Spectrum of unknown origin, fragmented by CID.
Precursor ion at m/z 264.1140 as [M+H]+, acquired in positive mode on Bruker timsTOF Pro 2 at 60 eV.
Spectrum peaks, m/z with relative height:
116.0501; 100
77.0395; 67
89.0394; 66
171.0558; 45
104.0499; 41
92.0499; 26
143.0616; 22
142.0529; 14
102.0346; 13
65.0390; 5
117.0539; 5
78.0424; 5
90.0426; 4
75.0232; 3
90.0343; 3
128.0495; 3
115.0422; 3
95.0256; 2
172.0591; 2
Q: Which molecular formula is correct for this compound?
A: C16H13N3O
Q: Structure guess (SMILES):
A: c1ccccc1-n1cnc(C(=O)Nc2ccccc2)c1
Q: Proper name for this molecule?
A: N,1-diphenyl-1H-imidazole-4-carboxamide
